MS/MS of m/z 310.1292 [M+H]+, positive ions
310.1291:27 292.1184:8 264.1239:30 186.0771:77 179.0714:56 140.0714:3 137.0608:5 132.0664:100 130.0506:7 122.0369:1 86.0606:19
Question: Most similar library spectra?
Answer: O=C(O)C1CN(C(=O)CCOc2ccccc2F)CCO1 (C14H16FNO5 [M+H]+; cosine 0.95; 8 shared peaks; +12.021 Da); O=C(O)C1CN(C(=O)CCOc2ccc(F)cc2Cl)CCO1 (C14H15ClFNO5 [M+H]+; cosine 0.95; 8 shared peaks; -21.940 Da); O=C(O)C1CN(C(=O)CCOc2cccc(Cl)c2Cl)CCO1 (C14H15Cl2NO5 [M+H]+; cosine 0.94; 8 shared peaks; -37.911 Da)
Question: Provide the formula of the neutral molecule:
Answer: C15H19NO6
Question: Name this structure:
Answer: 4-[3-(2-methoxyphenoxy)propanoyl]morpholine-3-carboxylic acid
Question: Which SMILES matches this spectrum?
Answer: c1(OC)ccccc1OCCC(=O)N1CCOCC1C(=O)O
Question: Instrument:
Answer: Bruker timsTOF Pro 2
Question: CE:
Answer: 20 eV
